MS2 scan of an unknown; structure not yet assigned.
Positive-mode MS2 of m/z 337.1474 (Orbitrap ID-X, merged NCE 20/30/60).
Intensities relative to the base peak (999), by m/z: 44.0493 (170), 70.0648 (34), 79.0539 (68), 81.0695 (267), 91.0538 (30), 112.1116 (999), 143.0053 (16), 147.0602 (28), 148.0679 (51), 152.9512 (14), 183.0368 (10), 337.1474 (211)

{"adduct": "[M+H-H2O]+", "formula": "C18H24ClFN2O2", "groups": "alcohol, urea, benzene ring, aryl fluoride, aryl chloride", "smiles": "CN(CC1(O)CCCC1)C(=O)NC1CC(c2ccc(F)c(Cl)c2)C1"}
